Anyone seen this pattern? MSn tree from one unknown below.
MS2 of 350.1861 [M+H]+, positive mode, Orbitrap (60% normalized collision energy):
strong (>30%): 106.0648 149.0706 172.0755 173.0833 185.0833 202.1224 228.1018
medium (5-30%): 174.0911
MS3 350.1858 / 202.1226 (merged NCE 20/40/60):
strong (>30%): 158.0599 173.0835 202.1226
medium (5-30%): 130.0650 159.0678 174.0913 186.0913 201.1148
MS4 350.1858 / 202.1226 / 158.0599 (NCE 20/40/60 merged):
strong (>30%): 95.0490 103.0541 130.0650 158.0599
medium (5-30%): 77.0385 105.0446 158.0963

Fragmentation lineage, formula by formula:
C21H24N3O2+, minus C8H8N2O gives C13H16NO+, minus C3H8 gives C10H8NO+
Question: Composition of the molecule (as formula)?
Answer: C21H23N3O2
Question: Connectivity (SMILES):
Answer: N(C(=O)c1cc(-c2ccc(OC)cc2)cn1CC)C(C)c1cccnc1
Question: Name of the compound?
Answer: 1-ETHYL-4-(4-METHOXYPHENYL)-N-[1-(PYRIDIN-3-YL)ETHYL]-1H-PYRROLE-2-CARBOXAMIDE
